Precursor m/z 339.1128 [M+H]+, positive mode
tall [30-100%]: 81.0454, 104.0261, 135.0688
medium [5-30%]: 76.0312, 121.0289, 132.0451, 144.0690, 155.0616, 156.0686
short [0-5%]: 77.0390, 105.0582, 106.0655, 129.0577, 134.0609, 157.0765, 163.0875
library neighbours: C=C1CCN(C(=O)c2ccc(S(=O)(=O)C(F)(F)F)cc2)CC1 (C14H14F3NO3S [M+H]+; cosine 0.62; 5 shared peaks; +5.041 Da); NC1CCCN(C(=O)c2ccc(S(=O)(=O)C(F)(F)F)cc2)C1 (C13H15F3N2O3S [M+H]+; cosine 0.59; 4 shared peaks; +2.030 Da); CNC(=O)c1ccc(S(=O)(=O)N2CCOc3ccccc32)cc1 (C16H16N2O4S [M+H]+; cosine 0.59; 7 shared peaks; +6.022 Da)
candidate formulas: C9H21F2N2O7P (+0.2 ppm), C16H19ClF4O (-1.6 ppm), C14H18N4O4S (+1.9 ppm), C9H16ClF5N6 (+3.0 ppm), C16H22ClF3S (-8.2 ppm); 83 CHNOPSFCl formulas within 10 ppm
formula: C14H18N4O4S
fragments: 132.0451 C8H6NO+; 129.0577 C9H7N+; 105.0582 C7H7N+; 81.0454 C4H5N2+; 77.0390 C6H5+; 76.0312 C6H4+
diagnostic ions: 77.0390 = phenyl
smiles: CON(C)S(=O)(=O)c1ccc(C(=O)N(C)Cc2ncc[nH]2)cc1
instrument: Bruker timsTOF Pro 2
collision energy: 60 eV
ccs: 187.3
